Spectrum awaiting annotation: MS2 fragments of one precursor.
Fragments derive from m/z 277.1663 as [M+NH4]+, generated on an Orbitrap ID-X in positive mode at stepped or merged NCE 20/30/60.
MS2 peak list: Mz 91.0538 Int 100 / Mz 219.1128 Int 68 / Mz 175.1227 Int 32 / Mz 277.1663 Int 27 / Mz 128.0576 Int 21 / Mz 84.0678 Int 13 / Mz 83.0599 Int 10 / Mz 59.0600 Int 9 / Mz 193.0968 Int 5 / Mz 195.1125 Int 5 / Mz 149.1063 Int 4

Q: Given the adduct [M+NH4]+, what is the neutral mass? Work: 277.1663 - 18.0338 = 259.1325 Da.
With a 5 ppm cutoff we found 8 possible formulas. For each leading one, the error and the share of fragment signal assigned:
C7H17N9S -1.1 ppm, 79%
C14H17N3O2 +1.5 ppm, 98%
C9H20F3N3S -2.0 ppm, 29%
C11H18FN3O3 -2.9 ppm, 45%
Evidence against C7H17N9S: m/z 175.1227 is matched only by C11H15N2+ from C14H17N3O2.
Final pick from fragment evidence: C14H17N3O2, at +1.5 ppm, RDBE 8.
Assigned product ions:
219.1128 C12H15N2O2+, loss of C2H6N2
175.1227 C11H15N2+, loss of C3H6N2O2
128.0576 C5H8N2O2+, loss of C9H13N2
91.0538 C7H7+, loss of C7H14N4O2; benzyl/tropylium
84.0678 C4H8N2+, loss of C10H13N2O2
For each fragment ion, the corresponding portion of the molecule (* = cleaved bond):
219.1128 *C1CNCCN1C(=O)OCc1ccccc1
128.0576 *OC(=O)N1CCNCC1*
91.0538 *Cc1ccccc1
84.0678 *C1CNCCN1*
We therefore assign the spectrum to N#CCC1CNCCN1C(=O)OCc1ccccc1, a compound of formula C14H17N3O2.
The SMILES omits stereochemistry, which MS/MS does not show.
